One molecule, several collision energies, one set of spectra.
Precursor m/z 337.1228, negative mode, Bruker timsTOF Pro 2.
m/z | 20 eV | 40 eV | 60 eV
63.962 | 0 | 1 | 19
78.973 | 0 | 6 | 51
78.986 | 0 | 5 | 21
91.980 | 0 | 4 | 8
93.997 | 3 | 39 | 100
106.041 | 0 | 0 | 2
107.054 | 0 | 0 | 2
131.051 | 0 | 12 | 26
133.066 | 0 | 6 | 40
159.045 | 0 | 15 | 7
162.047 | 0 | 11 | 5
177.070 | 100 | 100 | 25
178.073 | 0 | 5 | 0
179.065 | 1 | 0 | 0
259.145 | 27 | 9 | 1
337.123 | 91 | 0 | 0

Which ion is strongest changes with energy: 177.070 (C6H13N2O2S-) at the low end, 93.997 (CH4NO2S-) at the high end.
- Adduct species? [M-H]-
- Which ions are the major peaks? 259.145 C15H19N2O2-, 177.070 C6H13N2O2S-, 162.047 C5H10N2O2S-, 159.045 C10H7O2-, 133.066 C9H9O-, 131.051 C9H7O-, 93.997 CH4NO2S-, 78.986 CH3O2S-
- MolecularFormula: C16H22N2O4S
- Compound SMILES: C1(C(=O)N2CCCC(NS(C)(=O)=O)C2)COc2ccccc2C1
